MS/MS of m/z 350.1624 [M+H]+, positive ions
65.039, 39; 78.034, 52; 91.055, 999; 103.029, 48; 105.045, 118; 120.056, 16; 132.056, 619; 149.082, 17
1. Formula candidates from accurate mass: C15H27NO6S (-2.2 ppm), C11H21ClFN9O (+2.8 ppm), C19H19N5O2 (+3.6 ppm), C14H17F2N9 (-6.8 ppm), C8H25ClFN9OS (-6.9 ppm); 51 CHNOPSFCl formulas within 10 ppm
2. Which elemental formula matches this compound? C19H19N5O2
3. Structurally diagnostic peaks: 91.055 = benzyl/tropylium
4. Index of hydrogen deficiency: 13
5. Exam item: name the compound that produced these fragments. 1-benzyl-N-({3H-imidazo[4,5-b]pyridin-2-yl}methyl)-5-oxopyrrolidine-3-carboxamide
6. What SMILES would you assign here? O=C(NCc1nc2cccnc2[nH]1)C1CC(=O)N(Cc2ccccc2)C1
7. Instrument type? Bruker timsTOF Pro 2
8. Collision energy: 60 eV
9. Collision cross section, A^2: 171.6
